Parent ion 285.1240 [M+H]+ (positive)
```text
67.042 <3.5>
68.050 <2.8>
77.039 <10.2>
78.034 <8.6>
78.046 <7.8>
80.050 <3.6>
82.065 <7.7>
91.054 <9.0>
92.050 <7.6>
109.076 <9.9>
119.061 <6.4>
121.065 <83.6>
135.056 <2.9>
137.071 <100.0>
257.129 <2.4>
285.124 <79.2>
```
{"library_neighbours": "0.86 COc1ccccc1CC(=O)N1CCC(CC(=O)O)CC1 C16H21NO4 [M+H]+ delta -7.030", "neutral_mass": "284.1161", "formula": "C16H16N2O3", "fragments": "137.071 C7H9N2O+, 121.065 C8H9O+, 109.076 C6H9N2+, 91.054 C7H7+, 77.039 C6H5+", "diagnostic_ions": "121.065 = methoxybenzyl; 91.054 = benzyl/tropylium; 77.039 = phenyl", "smiles": "COc1ccc(CC(=O)N2CCOc3ncccc32)cc1", "name": "2-(4-methoxyphenyl)-1-{1H,2H,3H-pyrido[2,3-b][1,4]oxazin-1-yl}ethan-1-one", "instrument": "Bruker timsTOF Pro 2", "collision_energy": "20/40/60 eV combined", "ccs": "165.5"}
